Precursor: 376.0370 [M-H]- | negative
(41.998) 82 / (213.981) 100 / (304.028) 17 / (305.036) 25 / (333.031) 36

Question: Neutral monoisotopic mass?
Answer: 377.0446
Question: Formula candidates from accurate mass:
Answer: C17H10F3N3O2S (-0.8 ppm), C12H11ClF3N7S (+1.5 ppm), C12H13F6N3S2 (-3.3 ppm); 78 CHNOPSFCl formulas within 5 ppm
Question: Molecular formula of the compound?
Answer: C17H10F3N3O2S
Question: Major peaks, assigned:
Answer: 41.998 CNO-
Question: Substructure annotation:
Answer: benzene ring; pyridine; thiophene; pyrimidine; trifluoromethyl
Question: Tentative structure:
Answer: O=c1[nH]c(=O)c2sc3nc(Cc4ccccc4)cc(C(F)(F)F)c3c2[nH]1
Question: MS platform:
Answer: Orbitrap ID-X
Question: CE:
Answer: 45% (normalized)
